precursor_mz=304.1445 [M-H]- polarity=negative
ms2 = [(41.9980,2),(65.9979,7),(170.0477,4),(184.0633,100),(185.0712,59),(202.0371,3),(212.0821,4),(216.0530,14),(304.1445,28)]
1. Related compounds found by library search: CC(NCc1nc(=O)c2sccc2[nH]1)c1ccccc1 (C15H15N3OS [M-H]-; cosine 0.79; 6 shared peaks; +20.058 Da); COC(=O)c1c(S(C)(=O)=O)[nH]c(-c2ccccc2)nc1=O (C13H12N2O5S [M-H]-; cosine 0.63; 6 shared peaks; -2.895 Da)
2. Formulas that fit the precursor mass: C12H16FN9 (+1.7 ppm), C19H19N3O (-3.4 ppm), C11H21ClFN7 (-4.3 ppm); 10 CHNOPSFCl formulas within 5 ppm
3. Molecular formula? C19H19N3O
4. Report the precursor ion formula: C19H18N3O-
5. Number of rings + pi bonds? 12
6. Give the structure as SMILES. c1cccc(-c2nc(=O)cc(CN(C)Cc3ccccc3)[nH]2)c1
7. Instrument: Orbitrap ID-X
8. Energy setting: 45% (normalized)
